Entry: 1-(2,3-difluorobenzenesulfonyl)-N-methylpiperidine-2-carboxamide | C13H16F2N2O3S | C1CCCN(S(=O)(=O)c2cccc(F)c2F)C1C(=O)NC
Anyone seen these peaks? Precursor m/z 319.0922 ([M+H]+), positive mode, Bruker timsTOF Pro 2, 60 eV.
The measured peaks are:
mz,intensity,formula
83.073,3,C5H9N+
84.082,8,C5H10N+
101.020,2,
113.020,100,C6H3F2+
129.015,3,
132.992,3,
141.026,20,
176.982,7,C6H3F2O2S+
CCS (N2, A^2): 162.0
